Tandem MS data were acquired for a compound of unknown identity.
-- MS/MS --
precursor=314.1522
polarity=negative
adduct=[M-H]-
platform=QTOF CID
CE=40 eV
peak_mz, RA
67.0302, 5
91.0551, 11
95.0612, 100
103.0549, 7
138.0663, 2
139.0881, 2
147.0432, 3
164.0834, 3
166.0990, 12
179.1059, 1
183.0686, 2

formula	C17H21N3O3
groups	carboxylic acid; amide; benzene ring; pyrazole
smiles	CCN(C(=O)c1cnn(CC)c1)C(Cc1ccccc1)C(=O)O
